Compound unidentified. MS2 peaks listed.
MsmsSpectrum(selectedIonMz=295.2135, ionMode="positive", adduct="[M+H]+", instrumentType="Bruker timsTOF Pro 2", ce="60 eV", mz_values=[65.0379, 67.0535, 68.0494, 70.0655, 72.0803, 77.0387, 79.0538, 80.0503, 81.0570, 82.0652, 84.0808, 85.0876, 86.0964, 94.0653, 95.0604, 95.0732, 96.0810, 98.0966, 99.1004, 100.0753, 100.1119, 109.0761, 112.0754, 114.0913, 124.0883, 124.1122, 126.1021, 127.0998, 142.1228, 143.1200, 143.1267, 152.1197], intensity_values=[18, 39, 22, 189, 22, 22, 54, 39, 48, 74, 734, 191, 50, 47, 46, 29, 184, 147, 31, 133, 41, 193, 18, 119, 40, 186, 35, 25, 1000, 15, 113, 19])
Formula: C15H26N4O2
Smiles: Cc1nn(C)c(C)c1NC(=O)C(C)N1CC(C)OC(C)C1
